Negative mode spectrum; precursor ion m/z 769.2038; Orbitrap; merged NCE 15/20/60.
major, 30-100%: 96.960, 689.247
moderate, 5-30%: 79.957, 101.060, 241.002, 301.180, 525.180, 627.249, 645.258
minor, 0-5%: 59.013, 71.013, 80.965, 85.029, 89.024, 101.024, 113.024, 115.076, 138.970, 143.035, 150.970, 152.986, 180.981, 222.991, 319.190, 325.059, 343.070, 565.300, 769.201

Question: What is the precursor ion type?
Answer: [M-H]-
Question: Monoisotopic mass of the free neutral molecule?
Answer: 770.2126
Question: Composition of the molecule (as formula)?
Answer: C31H46O18S2
Question: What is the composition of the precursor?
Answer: C31H45O18S2-
Question: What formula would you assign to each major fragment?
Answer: 689.247 C31H45O15S-, 645.258 C30H45O13S-, 627.249 C30H43O12S-, 525.180 C25H33O10S-, 301.180 C19H25O3-, 101.060 C5H9O2-, 96.960 HO4S-, 79.957 O3S-
Question: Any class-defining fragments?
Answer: 113.024 = hexuronic-acid or hexose ring fragment, 96.960 = hydrogen sulfate, 79.957 = SO3 radical anion
Question: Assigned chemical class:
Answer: Lipids and lipid-like molecules > Prenol lipids > Terpene glycosides
Question: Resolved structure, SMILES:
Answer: C=C1C2CCC3C4(C)CC(OC5OC(CO)C(OS(=O)(=O)O)C(OS(=O)(=O)O)C5OC(=O)CC(C)C)CC(C(=O)O)(C(=O)O)C4CCC3(C2)C1O
Question: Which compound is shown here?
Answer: Carboxyatractyloside
Question: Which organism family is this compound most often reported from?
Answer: Asteraceae
